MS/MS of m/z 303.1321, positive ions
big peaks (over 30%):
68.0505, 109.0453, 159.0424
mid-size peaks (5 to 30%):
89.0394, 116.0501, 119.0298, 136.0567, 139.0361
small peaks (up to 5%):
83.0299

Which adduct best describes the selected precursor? [M+H]+. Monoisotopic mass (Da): 302.1242. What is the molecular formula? C14H17F3N2O2. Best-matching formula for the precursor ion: C14H18F3N2O2+. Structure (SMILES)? COC1CNCC1NC(=O)Cc1ccccc1C(F)(F)F. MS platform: Bruker timsTOF Pro 2. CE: 60 eV. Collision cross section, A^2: 164.8.
